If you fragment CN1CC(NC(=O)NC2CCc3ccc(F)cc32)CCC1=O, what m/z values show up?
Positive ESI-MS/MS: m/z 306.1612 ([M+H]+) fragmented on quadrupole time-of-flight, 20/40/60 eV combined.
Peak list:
W (up to 5%) at m/z 84.0811.
M (5 to 30%) at m/z 70.0655	98.0605	109.0452	133.0453	141.0663	155.0819	306.1622.
S (over 30%) at m/z 112.0765	115.0549	129.1030	135.0613	172.1087.
Ion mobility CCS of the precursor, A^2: 171.1
